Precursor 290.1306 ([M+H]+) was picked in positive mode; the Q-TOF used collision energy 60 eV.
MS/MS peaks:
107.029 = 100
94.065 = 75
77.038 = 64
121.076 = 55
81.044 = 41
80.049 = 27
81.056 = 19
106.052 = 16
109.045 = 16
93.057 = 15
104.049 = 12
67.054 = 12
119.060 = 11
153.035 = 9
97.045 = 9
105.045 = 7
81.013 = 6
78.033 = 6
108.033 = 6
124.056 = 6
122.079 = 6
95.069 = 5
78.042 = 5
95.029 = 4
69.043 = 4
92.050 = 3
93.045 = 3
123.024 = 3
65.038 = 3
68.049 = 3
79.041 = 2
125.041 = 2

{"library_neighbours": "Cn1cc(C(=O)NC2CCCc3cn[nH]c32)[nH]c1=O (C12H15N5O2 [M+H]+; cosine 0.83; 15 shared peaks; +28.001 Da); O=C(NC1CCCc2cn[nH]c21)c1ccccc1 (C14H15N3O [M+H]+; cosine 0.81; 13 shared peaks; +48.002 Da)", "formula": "C15H16FN3O2", "diagnostic_ions": "109.045 = fluorobenzyl; 77.038 = phenyl", "rdbe": "9", "smiles": "O=C(NC1CCc2[nH]ncc2C1)c1ccc(CO)c(F)c1", "name": "3-fluoro-4-(hydroxymethyl)-N-(4,5,6,7-tetrahydro-1H-indazol-5-yl)benzamide"}
